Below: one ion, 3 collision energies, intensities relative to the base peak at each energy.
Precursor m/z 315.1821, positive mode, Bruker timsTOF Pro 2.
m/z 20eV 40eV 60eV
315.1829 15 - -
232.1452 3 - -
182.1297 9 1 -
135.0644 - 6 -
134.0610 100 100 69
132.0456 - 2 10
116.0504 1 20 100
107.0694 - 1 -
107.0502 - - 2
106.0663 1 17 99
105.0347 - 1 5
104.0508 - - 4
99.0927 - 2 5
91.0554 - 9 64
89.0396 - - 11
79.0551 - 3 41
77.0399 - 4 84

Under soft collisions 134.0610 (C8H8NO+) leads; under hard collisions 116.0504 (C8H6N+) leads.
PRECURSOR_TYPE:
[M+H]+
Fragment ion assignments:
134.0610 C8H8NO+; 116.0504 C8H6N+; 106.0663 C7H8N+; 91.0554 C7H7+; 89.0396 C7H5+; 79.0551 C6H7+; 77.0399 C6H5+
What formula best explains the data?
C17H22N4O2
Chemical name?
N-methyl-2-{4-[(5-methyl-1,2-oxazol-3-yl)methyl]piperazine-1-carbonyl}aniline
Please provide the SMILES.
CNc1ccccc1C(=O)N1CCN(Cc2cc(C)on2)CC1
